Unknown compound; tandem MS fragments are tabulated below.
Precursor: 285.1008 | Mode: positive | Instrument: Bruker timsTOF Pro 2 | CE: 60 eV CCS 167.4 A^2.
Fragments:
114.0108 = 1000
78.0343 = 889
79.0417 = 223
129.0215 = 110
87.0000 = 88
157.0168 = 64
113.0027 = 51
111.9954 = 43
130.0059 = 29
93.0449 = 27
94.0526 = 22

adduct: [M+H]+
formula: C13H17ClN2O3
groups: carboxylic acid; amide; pyridine; aryl chloride
smiles: CCC(CC)(CC(=O)O)NC(=O)c1ccncc1Cl
name: 3-[(3-chloropyridin-4-yl)formamido]-3-ethylpentanoic acid
